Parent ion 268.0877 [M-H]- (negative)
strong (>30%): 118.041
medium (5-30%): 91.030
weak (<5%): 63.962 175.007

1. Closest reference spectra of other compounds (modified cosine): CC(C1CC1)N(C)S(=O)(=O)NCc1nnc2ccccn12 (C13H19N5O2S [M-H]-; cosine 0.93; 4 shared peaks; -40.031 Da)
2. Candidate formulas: C8H9F2N9 (+0.3 ppm), C10H15N5O2S (+1.2 ppm), C11H16N3O3P (+7.6 ppm), C17H16ClN (-8.0 ppm); 20 CHNOPSFCl formulas within 10 ppm
3. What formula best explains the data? C10H15N5O2S
4. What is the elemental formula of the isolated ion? C10H14N5O2S-
5. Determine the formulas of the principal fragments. 118.041 C6H4N3-
6. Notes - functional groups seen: sulfonamide, pyridine
7. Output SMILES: CCN(C)S(=O)(=O)NCc1nnc2ccccn12
8. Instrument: Bruker timsTOF Pro 2
9. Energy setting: 40 eV
10. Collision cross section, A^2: 159.9
